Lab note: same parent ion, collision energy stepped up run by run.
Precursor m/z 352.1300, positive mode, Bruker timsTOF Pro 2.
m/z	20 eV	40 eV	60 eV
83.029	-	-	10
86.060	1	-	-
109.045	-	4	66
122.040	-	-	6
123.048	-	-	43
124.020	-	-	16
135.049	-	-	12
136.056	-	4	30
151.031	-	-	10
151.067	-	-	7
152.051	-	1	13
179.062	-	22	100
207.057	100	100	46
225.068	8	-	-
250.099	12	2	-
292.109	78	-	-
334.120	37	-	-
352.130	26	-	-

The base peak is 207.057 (C10H8FN2O2+) when the collision energy is low and 179.062 (C9H8FN2O+) when it is high.
adduct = [M+H]+
formula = C16H18FN3O5
smiles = O=C(O)CC1COCCN1C(=O)c1cc(N2CCNC2=O)ccc1F
